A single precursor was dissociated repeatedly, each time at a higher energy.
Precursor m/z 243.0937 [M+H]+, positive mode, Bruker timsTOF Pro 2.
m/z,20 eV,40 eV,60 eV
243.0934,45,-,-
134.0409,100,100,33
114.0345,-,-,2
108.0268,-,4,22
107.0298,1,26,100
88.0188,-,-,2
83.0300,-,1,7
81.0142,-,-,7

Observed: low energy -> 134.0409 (C8H5FN+) base peak; high energy -> 107.0298 (C7H4F+) base peak.
Fragments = 134.0409 C8H5FN+; 107.0298 C7H4F+
Formula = C14H11FN2O
Name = 3-fluoro-4-[(4-methyl-2-oxo-1,2-dihydropyridin-1-yl)methyl]benzonitrile
Smiles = Cc1ccn(Cc2ccc(C#N)cc2F)c(=O)c1
